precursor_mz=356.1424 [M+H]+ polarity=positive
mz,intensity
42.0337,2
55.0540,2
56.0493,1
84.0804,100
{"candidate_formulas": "C11H22F5N3O2S (-0.5 ppm), C19H21N3O2S (-0.9 ppm), C16H22FN3O3S (-4.1 ppm); 35 CHNOPSFCl formulas within 5 ppm", "formula": "C19H21N3O2S", "smiles": "c1cc(O)ccc1C1CC(c2cccs2)=NN1C(=O)CN1CCCC1", "instrument": "Orbitrap ID-X", "collision_energy": "NCE 60%"}
